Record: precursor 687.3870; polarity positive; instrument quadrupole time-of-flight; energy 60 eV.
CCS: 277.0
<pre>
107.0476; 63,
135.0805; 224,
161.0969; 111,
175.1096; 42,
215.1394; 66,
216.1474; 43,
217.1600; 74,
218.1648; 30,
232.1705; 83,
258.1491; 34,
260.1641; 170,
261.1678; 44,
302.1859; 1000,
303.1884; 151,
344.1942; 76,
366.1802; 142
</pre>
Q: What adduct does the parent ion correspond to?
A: [2M+H]+
Q: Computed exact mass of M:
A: 343.1896
Q: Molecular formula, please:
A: C19H25N3O3
Q: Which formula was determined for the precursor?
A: C38H51N6O6+
Q: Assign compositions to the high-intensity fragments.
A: 302.1859 C17H24N3O2+, 260.1641 C16H22NO2+, 232.1705 C15H22NO+, 161.0969 C11H13O+, 135.0805 C9H11O+
Q: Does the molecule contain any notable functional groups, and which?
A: amide; benzene ring; piperidine
Q: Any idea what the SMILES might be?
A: C(C)Oc1ccc(CCC2CCN(C(=O)c3noc(C)n3)CC2)cc1
